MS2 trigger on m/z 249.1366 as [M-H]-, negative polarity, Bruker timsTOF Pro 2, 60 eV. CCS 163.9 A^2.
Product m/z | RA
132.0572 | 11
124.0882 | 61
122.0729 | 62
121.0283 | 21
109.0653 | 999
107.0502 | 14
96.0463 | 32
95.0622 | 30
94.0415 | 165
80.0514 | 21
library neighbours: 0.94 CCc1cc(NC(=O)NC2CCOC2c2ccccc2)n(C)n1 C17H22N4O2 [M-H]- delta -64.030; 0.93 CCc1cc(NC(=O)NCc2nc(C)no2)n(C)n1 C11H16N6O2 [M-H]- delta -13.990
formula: C12H18N4O2
name: (2R)-N-(3-ethyl-1-methyl-1H-pyrazol-5-yl)-6-oxopiperidine-2-carboxamide
smiles: Cn1nc(CC)cc1NC(=O)C1CCCC(=O)N1
